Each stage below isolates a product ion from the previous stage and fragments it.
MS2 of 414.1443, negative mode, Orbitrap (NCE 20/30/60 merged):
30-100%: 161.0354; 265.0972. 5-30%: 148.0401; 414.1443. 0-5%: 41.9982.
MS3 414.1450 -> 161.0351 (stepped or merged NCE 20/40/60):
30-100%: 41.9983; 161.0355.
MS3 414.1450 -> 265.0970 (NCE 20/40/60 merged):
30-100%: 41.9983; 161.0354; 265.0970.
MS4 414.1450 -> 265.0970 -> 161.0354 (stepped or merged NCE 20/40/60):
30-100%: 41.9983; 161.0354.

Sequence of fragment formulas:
C24H20N3O4- -(C16H15NO2)-> C8H5N2O2-
C24H20N3O4- -(C8H7NO2)-> C16H13N2O2- -(C8H8)-> C8H5N2O2-
Adduct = [M-H]-
Formula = C24H21N3O4
Smiles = O=C(NO)c1ccc(Cn2c(=O)n(CCc3ccccc3)c(=O)c3ccccc32)cc1
